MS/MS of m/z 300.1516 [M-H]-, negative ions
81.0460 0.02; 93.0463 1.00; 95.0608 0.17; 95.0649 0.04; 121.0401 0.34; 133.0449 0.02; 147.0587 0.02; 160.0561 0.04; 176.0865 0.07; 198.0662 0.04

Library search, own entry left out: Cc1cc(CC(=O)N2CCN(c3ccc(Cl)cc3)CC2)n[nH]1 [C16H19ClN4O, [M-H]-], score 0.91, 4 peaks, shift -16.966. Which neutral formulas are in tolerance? C17H20FN3O (-0.5 ppm), C9H24FN5O3S (+1.6 ppm), C20H19N3 (+3.3 ppm), C11H25ClFN3O3 (+6.7 ppm), C12H26F2NO3P (-9.8 ppm); 21 CHNOPSFCl formulas within 10 ppm. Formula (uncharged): C17H20FN3O. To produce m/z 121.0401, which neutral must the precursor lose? C11H14FN. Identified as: N-[cyclopropyl(4-fluorophenyl)methyl]-N-methyl-2-(5-methyl-1H-pyrazol-3-yl)acetamide. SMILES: Cc1cc(CC(=O)N(C)C(c2ccc(F)cc2)C2CC2)n[nH]1. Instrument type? Bruker timsTOF Pro 2. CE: 60 eV. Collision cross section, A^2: 171.4.
